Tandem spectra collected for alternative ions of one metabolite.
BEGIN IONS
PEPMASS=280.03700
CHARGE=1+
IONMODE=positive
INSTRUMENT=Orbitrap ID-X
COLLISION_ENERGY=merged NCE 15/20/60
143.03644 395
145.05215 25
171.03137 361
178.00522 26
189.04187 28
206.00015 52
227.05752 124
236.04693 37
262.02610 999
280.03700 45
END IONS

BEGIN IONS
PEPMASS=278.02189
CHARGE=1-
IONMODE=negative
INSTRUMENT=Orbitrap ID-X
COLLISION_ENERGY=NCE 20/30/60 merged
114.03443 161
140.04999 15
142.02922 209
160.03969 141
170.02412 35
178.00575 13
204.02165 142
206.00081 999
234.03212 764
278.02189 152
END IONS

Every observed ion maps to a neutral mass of 279.0297 from 280.03700 as [M+H]+; 279.0292 from 278.02189 as [M-H]-.
- Formula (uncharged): C13H10ClNO4
- Assign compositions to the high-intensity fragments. from the [M+H]+ precursor, 262.02610 C13H9ClNO3+; 236.04693 C12H11ClNO2+; 227.05752 C13H9NO3+; 206.00015 C10H5ClNO2+; 171.03137 C10H5NO2+
- Predicted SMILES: O=C(O)c1c[nH]cc1-c1cc(Cl)c2c(c1)OCCO2
